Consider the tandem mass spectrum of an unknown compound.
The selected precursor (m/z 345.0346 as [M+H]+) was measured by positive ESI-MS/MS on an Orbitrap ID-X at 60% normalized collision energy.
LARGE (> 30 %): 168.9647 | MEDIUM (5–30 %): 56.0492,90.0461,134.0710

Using [M+H]+, the arithmetic 345.0346 - 1.0073 gives 344.0273 Da for M.
Allowing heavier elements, C15H13BrN4O fits at +0.1 ppm (RDBE 11).
Consistent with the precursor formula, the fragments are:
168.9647 C7H6Br+, loss of C8H8N4O
134.0710 C7H8N3+, loss of C8H6BrNO
90.0461 C7H6+, loss of C8H8BrN4O
Fragmentation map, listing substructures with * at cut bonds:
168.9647 *Cc1ccc(Br)cc1
134.0710 *c1ccc2nc(C)cn2n1
90.0461 *Cc1ccc(*)cc1
Verdict: N-[(4-bromophenyl)methyl]-2-methylimidazo[1,2-b]pyridazine-6-carboxamide, formula C15H13BrN4O, SMILES Brc1ccc(CNC(=O)c2ccc3nc(C)cn3n2)cc1.
